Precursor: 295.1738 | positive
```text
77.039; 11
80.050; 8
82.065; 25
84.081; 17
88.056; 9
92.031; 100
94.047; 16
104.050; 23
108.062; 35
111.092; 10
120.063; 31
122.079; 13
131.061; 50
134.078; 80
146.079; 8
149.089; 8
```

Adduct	[M+H]+
Candidate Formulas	C15H20F2N4 (+3.1 ppm), C9H22N6O5 (+4.6 ppm), C14H24F2O4 (+7.7 ppm), C12H24F2N4S (-8.3 ppm); 17 CHNOPSFCl formulas within 10 ppm
Formula	C15H20F2N4
Fragments	134.078 C6H10F2N+; 131.061 C8H7N2+; 120.063 C5H8F2N+; 108.062 C4H8F2N+; 92.031 C3H4F2N+
Smiles	FC(F)CN1CCCN(Cc2nc3ccccc3[nH]2)CC1
Name	2-{[4-(2,2-difluoroethyl)-1,4-diazepan-1-yl]methyl}-1H-1,3-benzodiazole
Instrument	Bruker timsTOF Pro 2
Collision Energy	60 eV
Ccs	162.5
